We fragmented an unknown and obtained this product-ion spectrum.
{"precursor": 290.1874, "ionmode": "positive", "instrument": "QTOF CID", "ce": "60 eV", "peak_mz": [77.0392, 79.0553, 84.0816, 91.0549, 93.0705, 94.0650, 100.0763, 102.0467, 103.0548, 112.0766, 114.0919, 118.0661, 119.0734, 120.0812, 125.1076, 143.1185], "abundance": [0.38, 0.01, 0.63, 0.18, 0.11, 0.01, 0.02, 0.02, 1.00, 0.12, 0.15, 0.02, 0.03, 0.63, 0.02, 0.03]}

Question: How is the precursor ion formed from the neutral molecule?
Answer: [M+H]+
Question: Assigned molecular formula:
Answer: C16H23N3O2
Question: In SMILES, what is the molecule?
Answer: CNC(=O)C1CCCN(C(=O)C(N)Cc2ccccc2)C1
